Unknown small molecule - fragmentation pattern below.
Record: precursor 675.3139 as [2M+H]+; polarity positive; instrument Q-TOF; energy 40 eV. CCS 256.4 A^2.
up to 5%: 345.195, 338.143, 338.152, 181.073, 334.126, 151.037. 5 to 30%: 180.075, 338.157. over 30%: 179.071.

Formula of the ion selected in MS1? C34H47N2O12+. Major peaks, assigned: 338.157 C17H24NO6+; 179.071 C10H11O3+. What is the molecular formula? C17H23NO6. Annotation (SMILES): CCOc1cc(C(=O)N(CC(=O)O)C2CCOCC2)ccc1OC.
